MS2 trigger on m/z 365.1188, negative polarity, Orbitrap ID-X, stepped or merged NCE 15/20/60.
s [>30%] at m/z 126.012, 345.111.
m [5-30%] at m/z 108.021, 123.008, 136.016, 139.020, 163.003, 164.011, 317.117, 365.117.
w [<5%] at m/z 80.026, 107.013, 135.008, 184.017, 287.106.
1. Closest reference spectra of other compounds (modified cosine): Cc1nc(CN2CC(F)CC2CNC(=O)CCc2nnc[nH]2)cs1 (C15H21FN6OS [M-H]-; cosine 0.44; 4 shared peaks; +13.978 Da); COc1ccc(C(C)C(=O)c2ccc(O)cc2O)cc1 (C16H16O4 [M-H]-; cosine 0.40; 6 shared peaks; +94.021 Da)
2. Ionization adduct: [M-H]-
3. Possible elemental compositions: C25H18O3 (+1.3 ppm), C22H19FO4 (-1.8 ppm), C17H28ClFOS2 (+1.8 ppm), C16H24ClFO6 (+4.2 ppm); 55 CHNOPSFCl formulas within 5 ppm
4. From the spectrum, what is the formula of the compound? C22H19FO4
5. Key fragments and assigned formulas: 345.111 C22H17O4-, 317.117 C21H17O3-, 164.011 C8H4O4-, 163.003 C8H3O4-, 139.020 C7H4FO2-, 136.016 C7H4O3-, 126.012 C6H3FO2-, 108.021 C6H4O2-
6. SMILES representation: Cc1ccccc1-c1cccc(COc2ccc(OCC(=O)O)c(F)c2)c1
